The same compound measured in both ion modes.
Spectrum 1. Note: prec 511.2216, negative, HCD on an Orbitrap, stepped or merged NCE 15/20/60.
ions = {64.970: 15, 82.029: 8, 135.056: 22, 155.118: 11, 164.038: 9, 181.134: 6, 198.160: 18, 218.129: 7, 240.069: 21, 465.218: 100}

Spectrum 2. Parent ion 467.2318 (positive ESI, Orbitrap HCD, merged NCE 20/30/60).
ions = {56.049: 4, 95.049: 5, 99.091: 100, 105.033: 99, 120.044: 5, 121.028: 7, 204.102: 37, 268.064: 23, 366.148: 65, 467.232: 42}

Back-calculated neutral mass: 466.2234 from 511.2216 as [M+HCOO]-, 466.2245 from 467.2318 as [M+H]+.
formula: C22H34N4O5S
fragments: from the [M+H]+ precursor, 366.148 C17H24N3O4S+; 268.064 C12H14NO4S+; 105.033 C7H5O+; 99.091 C5H11N2+; 95.049 C6H7O+
smiles: CCC(C)NC(=O)CN1CCN(C(=O)c2ccc(S(=O)(=O)NCC3CCCO3)cc2)CC1
